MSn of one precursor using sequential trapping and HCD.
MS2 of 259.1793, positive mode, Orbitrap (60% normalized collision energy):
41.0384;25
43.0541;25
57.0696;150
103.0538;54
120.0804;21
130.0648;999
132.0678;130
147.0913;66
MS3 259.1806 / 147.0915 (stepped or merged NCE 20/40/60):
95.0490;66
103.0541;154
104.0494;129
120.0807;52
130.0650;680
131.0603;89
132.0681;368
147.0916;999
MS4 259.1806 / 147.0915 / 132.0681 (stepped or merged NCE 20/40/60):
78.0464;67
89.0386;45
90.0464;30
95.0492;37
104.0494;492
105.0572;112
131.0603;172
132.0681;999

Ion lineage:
C16H23N2O+, minus C7H12O gives C9H11N2+, minus CH3 gives C8H8N2+
Q: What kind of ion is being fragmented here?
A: [M+H]+
Q: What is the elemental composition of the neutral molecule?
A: C16H22N2O
Q: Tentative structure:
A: Cc1[nH]c2ccccc2c1NC(=O)CCC(C)(C)C
